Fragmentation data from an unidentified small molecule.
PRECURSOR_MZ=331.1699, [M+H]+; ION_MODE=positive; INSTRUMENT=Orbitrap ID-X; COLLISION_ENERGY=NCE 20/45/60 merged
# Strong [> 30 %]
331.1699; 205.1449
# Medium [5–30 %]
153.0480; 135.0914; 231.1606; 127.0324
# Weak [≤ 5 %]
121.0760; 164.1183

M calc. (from [M+H]+): 331.1699 - 1.0073 = 330.1626 Da
22 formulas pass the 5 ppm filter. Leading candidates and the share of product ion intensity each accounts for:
C16H22N6S -0.1 ppm, 100%
C15H24ClFN4O +1.1 ppm, 92%
C13H20F2N6O2 +3.2 ppm, 85%
C13H23FN6OS -3.6 ppm, 100%
C18H23ClN4 +4.5 ppm, 85%
Equal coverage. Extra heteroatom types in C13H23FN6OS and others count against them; C16H22N6S stands (-0.1 ppm, RDBE 9).
Working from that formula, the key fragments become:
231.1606 C13H19N4+, loss of C3H4N2S
205.1449 C11H17N4+, loss of C5H6N2S
164.1183 C9H14N3+, loss of C7H9N3S
153.0480 C7H9N2S+, loss of C9H14N4
127.0324 C5H7N2S+, loss of C11H16N4
So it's Cc1nc(N2CCCC2)cc(N2CCN(c3nccs3)CC2)n1, which fits C16H22N6S.
